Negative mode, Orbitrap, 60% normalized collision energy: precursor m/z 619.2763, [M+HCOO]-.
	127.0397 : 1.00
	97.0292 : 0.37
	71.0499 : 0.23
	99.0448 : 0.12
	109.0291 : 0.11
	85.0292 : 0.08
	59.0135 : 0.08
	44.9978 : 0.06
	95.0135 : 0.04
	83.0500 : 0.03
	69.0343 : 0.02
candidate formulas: C23H44ClFN4O9 (0.0 ppm), C31H42O10 (+0.5 ppm), C27H41F3N4O4S (-3.4 ppm); 195 CHNOPSFCl formulas within 5 ppm
formula: C31H42O10
fragments: 127.0397 C6H7O3-, 109.0291 C6H5O2-, 99.0448 C5H7O2-, 97.0292 C5H5O2-, 71.0499 C4H7O-
class: Steroid lactones
np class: Terpenoids; Steroids
smiles: CC(=O)OC1CC(C)OC2OC3CC4CCC5C(CCC6(C)C(C7=CC(=O)OC7)CCC56O)C4(C=O)CC3OC12O
name: Asclepin
